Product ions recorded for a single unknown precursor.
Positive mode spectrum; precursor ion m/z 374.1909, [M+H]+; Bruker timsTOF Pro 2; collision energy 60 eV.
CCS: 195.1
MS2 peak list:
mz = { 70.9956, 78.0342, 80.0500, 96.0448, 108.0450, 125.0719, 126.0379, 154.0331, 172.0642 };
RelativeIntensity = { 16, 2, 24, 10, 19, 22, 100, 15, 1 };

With [M+H]+ as the ion type, we get M = 374.1909 - 1.0073 = 373.1836.
At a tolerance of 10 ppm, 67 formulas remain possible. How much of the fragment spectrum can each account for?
C17H28FN3O3S +0.2 ppm, 100%
C13H27N9S2 +1.4 ppm, 100%
C20H27N3O2S +3.3 ppm, 100%
C15H28ClN7S +5.6 ppm, 100%
C17H25F2N3O4 +6.2 ppm, 100%
Candidates C20H27N3O2S and C13H27N9S2 explain the spectrum equally; C20H27N3O2S is correct (+3.3 ppm, RDBE 9).
What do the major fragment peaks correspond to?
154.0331 C7H8NOS+, loss of C13H20N2O
126.0379 C6H8NS+, loss of C14H20N2O2
125.0719 C6H9N2O+, loss of C14H19NOS
108.0450 C6H6NO+, loss of C14H22N2OS
96.0448 C5H6NO+, loss of C15H22N2OS
80.0500 C5H6N+, loss of C15H22N2O2S
On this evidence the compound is 2-(2-ethyl-1,3-thiazol-4-yl)-N-({2-[(4-methylcyclohexyl)oxy]pyridin-4-yl}methyl)acetamide (C20H27N3O2S), SMILES CCc1nc(CC(=O)NCc2ccnc(OC3CCC(C)CC3)c2)cs1.
